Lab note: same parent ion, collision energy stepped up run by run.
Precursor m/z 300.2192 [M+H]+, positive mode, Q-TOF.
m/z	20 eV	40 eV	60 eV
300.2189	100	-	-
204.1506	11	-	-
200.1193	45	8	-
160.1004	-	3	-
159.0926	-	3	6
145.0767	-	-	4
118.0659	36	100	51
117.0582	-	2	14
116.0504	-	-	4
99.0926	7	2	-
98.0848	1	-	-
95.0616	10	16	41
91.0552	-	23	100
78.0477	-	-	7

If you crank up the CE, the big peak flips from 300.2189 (C17H26N5+) to 91.0552 (C7H7+).
{"fragments": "204.1506 C12H18N3+, 200.1193 C12H14N3+, 118.0659 C8H8N+, 117.0582 C8H7N+, 95.0616 C5H7N2+, 91.0552 C7H7+", "formula": "C17H25N5", "smiles": "CN1CCN(Cc2cccc(NCc3cnn(C)c3)c2)CC1"}
